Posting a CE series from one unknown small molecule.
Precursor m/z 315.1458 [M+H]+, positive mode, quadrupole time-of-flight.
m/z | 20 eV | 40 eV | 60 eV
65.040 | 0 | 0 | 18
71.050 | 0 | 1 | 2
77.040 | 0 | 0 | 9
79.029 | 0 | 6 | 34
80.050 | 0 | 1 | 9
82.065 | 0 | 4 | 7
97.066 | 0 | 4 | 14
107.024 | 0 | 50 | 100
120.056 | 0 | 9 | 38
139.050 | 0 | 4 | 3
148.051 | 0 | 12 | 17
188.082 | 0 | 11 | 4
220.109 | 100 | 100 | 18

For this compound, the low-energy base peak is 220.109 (C11H14N3O2+) and the high-energy base peak is 107.024 (C5H3N2O+).
FRAGMENTS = 220.109 C11H14N3O2+; 188.082 C10H10N3O+; 148.051 C7H6N3O+; 120.056 C6H6N3+; 107.024 C5H3N2O+; 97.066 C6H9O+; 79.029 C4H3N2+; 65.040 C5H5+
FORMULA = C16H18N4O3
NAME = 4-[(2S,4R)-4-methoxy-2-[(pyridin-3-yloxy)methyl]pyrrolidine-1-carbonyl]pyridazine
SMILES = COC1CC(COc2cccnc2)N(C(=O)c2ccnnc2)C1
